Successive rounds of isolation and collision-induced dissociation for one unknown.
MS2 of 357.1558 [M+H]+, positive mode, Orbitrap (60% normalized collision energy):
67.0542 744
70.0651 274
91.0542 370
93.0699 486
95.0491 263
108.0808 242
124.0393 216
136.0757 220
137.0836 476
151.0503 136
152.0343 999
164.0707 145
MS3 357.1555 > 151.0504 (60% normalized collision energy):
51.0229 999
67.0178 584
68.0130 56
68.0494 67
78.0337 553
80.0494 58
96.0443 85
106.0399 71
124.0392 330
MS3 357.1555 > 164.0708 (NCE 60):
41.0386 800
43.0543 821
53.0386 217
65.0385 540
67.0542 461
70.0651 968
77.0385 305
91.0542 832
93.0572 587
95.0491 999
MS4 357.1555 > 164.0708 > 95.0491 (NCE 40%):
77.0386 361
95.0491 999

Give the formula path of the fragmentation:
C18H21N4O4+ -(C11H14N2O2)-> C7H7N2O2+
C18H21N4O4+ -(C9H11N3O2)-> C9H10NO2+ -(C3H3NO)-> C6H7O+
{"formula": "C18H20N4O4", "smiles": "C12CC(CN1C(=O)c1cc(C(C)C)[nH]c(=O)c1)C2c1ocnc1C(N)=O"}
